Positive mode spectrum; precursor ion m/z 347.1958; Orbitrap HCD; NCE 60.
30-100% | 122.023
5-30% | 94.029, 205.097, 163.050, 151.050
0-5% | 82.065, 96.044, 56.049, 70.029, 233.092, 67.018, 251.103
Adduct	[M+H]+
Formula	C19H26N2O4
Smiles	CCOC(=O)C1CCN(C(=O)c2ccnc(OC3CCCC3)c2)CC1
